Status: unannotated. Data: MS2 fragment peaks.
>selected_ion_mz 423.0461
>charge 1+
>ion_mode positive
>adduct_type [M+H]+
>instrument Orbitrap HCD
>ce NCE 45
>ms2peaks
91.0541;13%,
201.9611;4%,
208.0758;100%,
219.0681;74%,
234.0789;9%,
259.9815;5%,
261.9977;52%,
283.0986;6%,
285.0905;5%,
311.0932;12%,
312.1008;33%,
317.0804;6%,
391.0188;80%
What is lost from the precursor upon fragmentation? CH4O (methanol) to 391.0188
Based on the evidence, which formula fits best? C20H15BrN4O2
Groups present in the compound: ester, methoxy, aniline nitrogen, benzene ring, imidazole, aryl bromide
Exam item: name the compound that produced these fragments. METHYL 2-({6-BROMO-2-PHENYLIMIDAZO[1,2-A]PYRAZIN-3-YL}AMINO)BENZOATE
Compound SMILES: COC(=O)c1ccccc1Nc1c(-c2ccccc2)nc2cnc(Br)cn12
